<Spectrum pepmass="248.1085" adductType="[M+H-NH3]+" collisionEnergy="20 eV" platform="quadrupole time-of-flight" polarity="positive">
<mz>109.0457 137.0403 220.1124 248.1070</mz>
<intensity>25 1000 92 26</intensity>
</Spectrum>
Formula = C14H17FN2O2
Smiles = N1(C(=O)c2cc(C)ccc2F)CCCC(C(N)=O)C1
